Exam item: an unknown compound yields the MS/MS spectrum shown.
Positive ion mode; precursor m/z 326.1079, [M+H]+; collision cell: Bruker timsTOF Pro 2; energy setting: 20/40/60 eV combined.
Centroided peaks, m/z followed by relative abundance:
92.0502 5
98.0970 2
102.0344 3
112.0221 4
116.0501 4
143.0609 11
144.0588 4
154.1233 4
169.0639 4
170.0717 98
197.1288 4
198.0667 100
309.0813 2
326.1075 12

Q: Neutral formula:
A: C16H15N5OS
Q: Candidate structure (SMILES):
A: Cc1csc(CNC(=O)c2cccc(Nc3ncccn3)c2)n1
